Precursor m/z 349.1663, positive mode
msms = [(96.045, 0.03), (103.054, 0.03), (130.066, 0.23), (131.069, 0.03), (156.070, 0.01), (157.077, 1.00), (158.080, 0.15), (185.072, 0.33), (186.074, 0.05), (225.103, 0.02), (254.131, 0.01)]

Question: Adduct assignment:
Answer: [M+H]+
Question: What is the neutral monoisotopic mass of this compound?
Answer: 348.1586
Question: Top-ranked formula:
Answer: C20H20N4O2
Question: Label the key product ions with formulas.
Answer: 185.072 C11H9N2O+; 157.077 C10H9N2+; 130.066 C9H8N+
Question: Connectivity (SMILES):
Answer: c1cncc(OC2CCN(Cc3ccc(Oc4cnccn4)cc3)C2)c1
Question: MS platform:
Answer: Bruker timsTOF Pro 2
Question: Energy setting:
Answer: 40 eV
Question: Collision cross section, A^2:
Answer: 191.1
